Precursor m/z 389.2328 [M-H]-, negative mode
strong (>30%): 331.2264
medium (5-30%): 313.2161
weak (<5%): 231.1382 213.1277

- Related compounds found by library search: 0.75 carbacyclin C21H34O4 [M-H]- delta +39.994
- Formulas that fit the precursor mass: C17H27FN10 (-0.9 ppm), C23H34O5 (-1.4 ppm), C24H38S2 (-3.6 ppm), C21H33F3O3 (+4.9 ppm); 19 CHNOPSFCl formulas within 5 ppm
- Write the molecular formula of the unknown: C23H34O5
- What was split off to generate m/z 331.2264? C2H2O2
- Class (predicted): Benzenoids > Benzene and substituted derivatives > Phenoxyacetic acid derivatives
- Compound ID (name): Treprostinil
- What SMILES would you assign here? C12Cc3cccc(OCC(=O)O)c3CC1CC(O)C2CCC(O)CCCCC
- MS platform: Orbitrap ID-X
- Which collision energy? NCE 45%
